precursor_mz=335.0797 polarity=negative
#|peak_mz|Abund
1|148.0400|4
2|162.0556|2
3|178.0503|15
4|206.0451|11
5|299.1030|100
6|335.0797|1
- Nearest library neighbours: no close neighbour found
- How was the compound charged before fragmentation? [M+Cl]-
- Neutral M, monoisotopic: 300.1110
- Which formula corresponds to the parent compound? C16H16N2O4
- Assign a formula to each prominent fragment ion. 299.1030 C16H15N2O4-, 206.0451 C10H8NO4-, 178.0503 C9H8NO3-, 148.0400 C8H6NO2-
- Characteristic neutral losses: ClH (hydrogen chloride) to 299.1030
- Which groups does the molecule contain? amide, alcohol, benzene ring
- Putative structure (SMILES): O=C(Nc1ccccc1)C(O)C(O)C(=O)Nc1ccccc1
- Which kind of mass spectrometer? Orbitrap ID-X
- CE: NCE 15%
